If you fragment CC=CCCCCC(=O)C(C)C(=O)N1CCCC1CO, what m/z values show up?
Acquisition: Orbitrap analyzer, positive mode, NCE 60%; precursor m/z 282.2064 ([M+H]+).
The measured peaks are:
{43.0177, 146} (C2H3O+), {55.0540, 949} (C4H7+), {56.0493, 406} (C3H6N+), {57.0697, 132} (C4H9+), {67.0540, 346} (C5H7+), {69.0696, 80} (C5H9+), {79.0540, 196} (C6H7+), {81.0696, 390} (C6H9+), {84.0805, 1000} (C5H10N+), {85.0645, 137} (C5H9O+), {97.1009, 81} (C7H13+), {102.0910, 760} (C5H12NO+)
